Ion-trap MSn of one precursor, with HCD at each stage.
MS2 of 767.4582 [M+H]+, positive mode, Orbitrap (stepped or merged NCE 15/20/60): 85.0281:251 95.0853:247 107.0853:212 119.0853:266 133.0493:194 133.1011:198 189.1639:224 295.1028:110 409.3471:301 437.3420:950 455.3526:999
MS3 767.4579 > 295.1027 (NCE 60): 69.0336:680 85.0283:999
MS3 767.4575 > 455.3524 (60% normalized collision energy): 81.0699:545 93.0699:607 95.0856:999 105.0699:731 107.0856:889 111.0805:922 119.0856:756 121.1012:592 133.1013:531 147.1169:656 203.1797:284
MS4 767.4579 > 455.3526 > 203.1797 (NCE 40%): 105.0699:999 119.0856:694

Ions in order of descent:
C41H67O13+ -(C30H48O4)-> C11H19O9+
C41H67O13+ -(C11H20O10)-> C30H47O3+ -(C15H24O3)-> C15H23+
Deduce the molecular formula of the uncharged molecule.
C41H66O13
Write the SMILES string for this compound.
CC1(C)CCC2(C(=O)O)CCC3(C)C(=CCC4C5(C)CCC(OC6OCC(O)C(O)C6OC6OC(CO)C(O)C(O)C6O)C(C)(CO)C5CCC43C)C2C1
Compound:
Cauloside C
